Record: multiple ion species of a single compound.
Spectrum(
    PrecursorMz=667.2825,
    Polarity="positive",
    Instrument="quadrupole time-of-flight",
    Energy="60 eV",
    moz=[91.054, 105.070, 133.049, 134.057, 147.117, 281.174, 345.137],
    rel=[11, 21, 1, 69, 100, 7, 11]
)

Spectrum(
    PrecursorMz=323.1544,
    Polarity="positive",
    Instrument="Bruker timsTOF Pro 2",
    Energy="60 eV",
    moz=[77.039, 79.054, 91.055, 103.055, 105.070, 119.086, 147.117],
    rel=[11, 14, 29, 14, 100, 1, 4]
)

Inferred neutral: 322.1466 from 667.2825 as [2M+Na]+; 322.1471 from 323.1544 as [M+H]+
Provide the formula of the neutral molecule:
C15H22N4O2S
Which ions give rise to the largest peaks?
from the [M+H]+ precursor, 105.070 C8H9+, 103.055 C8H7+, 91.055 C7H7+, 79.054 C6H7+, 77.039 C6H5+
Proposed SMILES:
CC(C)Cc1ccc(CS(=O)(=O)C(C)c2nnnn2C)cc1
